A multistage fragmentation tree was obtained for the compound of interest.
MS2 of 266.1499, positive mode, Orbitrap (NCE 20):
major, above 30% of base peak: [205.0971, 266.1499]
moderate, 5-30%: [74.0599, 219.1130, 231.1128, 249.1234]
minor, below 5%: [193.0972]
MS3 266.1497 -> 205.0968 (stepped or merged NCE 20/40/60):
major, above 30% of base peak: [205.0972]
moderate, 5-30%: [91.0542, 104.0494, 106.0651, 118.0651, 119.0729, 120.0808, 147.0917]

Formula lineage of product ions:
C13H20N3O3+ -(C2H7NO)-> C11H13N2O2+
adduct: [M+H]+
formula: C13H19N3O3
smiles: NCC(O)CNc1ccc(N2CCOCC2=O)cc1
